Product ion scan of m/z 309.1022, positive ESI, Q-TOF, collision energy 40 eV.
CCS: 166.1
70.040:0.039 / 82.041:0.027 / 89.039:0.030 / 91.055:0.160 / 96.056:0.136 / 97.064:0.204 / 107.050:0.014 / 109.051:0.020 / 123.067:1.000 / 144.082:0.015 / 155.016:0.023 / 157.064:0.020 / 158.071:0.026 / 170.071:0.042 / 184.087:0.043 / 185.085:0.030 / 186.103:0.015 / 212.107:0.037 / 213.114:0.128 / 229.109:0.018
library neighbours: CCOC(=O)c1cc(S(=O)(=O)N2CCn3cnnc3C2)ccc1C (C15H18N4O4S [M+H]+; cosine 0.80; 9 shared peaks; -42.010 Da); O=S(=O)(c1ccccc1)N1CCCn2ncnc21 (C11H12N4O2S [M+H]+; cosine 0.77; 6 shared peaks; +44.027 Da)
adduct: [M+H]+
neutral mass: 308.0943
candidate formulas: C13H16N4O3S (+2.0 ppm), C11H13FN8S (-6.1 ppm), C13H16F4N2S (-6.8 ppm), C12H21Cl2F3O (+9.0 ppm), C17H18ClFO2 (-9.8 ppm); 56 CHNOPSFCl formulas within 10 ppm
formula: C13H16N4O3S
fragments: 123.067 C5H7N4+, 96.056 C4H6N3+, 91.055 C7H7+, 89.039 C7H5+, 70.040 C2H4N3+
diagnostic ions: 91.055 = benzyl/tropylium
smiles: COCc1cccc(S(=O)(=O)N2CCn3cnnc3C2)c1
name: 7-[3-(methoxymethyl)benzenesulfonyl]-5H,6H,7H,8H-[1,2,4]triazolo[4,3-a]pyrazine
